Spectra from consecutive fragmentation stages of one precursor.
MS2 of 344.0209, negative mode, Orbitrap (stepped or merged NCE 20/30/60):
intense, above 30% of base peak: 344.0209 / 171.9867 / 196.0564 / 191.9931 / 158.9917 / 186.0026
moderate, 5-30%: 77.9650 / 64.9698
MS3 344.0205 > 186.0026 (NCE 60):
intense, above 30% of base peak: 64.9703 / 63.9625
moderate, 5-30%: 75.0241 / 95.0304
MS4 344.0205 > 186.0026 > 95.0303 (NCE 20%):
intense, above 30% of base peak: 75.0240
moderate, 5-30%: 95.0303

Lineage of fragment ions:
C14H9F3NO4S- -(C7H4F2O2)-> C7H5FNO2S- -(CHNO2S)-> C6H4F-
- Note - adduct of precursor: [M-H]-
- State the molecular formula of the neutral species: C14H10F3NO4S
- Give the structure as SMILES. c1(F)cc(F)ccc1S(=O)(=O)NCc1cc(C(=O)O)ccc1F
